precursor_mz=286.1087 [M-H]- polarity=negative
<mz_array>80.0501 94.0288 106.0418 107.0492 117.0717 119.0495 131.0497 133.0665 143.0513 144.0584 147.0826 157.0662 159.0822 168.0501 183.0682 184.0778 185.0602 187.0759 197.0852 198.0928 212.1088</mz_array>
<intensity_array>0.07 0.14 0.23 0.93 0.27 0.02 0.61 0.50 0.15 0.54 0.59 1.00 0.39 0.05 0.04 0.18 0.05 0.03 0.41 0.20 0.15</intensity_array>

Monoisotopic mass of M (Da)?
287.1158
What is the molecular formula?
C16H17NO4
Report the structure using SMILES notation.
Cc1c(C(=O)N(CC(=O)O)C2CC2)oc2c(C)cccc12
MS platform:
Bruker timsTOF Pro 2
Collision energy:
60 eV
CCS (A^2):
172.2
